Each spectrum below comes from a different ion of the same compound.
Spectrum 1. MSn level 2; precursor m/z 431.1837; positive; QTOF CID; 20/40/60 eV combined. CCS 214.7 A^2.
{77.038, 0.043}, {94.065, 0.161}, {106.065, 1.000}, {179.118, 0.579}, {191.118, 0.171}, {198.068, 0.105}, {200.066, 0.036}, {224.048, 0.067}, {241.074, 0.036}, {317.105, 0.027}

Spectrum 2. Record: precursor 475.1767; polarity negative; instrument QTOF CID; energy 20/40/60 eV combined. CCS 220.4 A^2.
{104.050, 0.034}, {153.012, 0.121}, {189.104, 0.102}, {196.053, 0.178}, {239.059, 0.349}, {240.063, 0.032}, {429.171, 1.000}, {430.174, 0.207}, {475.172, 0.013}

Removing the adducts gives 430.1764 from 431.1837 as [M+H]+; 430.1785 from 475.1767 as [M+HCOO]-.
Q: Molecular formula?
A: C22H27ClN4O3
Q: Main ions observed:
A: from the [M+H]+ precursor, 198.068 C10H13ClNO+, 191.118 C11H15N2O+, 179.118 C10H15N2O+, 106.065 C7H8N+, 94.065 C6H8N+
Q: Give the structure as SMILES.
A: c1cc(NC(=O)NC(C)C)ccc1CNC(=O)N1CCOC(c2ccccc2Cl)C1
